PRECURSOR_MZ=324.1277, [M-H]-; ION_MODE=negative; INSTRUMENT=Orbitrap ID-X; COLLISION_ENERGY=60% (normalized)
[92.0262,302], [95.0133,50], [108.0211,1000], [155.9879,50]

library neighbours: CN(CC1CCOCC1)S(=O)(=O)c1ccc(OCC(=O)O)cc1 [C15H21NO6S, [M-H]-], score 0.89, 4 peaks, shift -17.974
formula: C16H23NO4S
precursor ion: C16H22NO4S-
rdbe: 6
smiles: CC1CCC(N(C)C(=O)CS(=O)(=O)c2ccc(O)cc2)CC1
name: 2-(4-hydroxybenzenesulfonyl)-N-methyl-N-(4-methylcyclohexyl)acetamide
